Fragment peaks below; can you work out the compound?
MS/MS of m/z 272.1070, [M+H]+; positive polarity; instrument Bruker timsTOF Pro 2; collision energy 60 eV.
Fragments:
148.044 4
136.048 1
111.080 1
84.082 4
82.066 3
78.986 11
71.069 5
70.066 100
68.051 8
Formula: C11H17N3O3S
Smiles: CS(=O)(=O)N1CCCC1c1noc(C2CCC2)n1
